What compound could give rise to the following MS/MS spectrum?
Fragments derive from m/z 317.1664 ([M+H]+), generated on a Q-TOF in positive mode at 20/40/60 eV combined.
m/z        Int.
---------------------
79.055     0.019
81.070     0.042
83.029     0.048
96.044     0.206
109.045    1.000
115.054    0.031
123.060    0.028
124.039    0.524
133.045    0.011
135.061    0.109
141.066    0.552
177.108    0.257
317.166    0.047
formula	C18H21FN2O2
name	N-[cyclopentyl(2-fluorophenyl)methyl]-2-(5-methyl-1,2-oxazol-3-yl)acetamide
smiles	n1oc(C)cc1CC(=O)NC(c1ccccc1F)C1CCCC1
